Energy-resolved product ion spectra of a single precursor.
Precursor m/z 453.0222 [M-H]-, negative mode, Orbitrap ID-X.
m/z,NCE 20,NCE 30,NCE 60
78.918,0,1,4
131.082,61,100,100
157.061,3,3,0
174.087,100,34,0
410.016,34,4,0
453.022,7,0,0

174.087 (C6H12N3O3-) is most intense at low collision energy but is overtaken by 131.082 (C5H11N2O2-) at high collision energy.
- Label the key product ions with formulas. 410.016 C16H17BrN3O3S-; 174.087 C6H12N3O3-; 131.082 C5H11N2O2-
- What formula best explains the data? C17H19BrN4O4S
- Please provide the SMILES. NC(=O)NCCCC(NC(=O)Cc1csc(-c2cccc(Br)c2)n1)C(=O)O
